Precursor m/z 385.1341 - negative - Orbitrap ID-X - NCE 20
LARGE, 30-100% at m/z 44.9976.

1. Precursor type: [M+HCOO]-
2. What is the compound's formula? C18H20N4OS
3. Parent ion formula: C19H21N4O3S-
4. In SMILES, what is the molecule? Cn1cc(-c2ccc(CCNC(=O)NCc3ccccc3)s2)cn1
